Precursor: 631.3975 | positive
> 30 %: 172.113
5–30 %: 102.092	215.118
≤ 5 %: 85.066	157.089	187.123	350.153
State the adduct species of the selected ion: [2M+H]+. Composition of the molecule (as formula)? C18H25N3O2. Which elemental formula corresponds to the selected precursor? C36H51N6O4+. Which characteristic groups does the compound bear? urea, benzene ring, indole. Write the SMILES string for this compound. n1(C)cc(CCNC(=O)NC2CCOCC2)c2ccc(C)cc21. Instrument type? Bruker timsTOF Pro 2. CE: 60 eV. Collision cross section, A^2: 254.6.
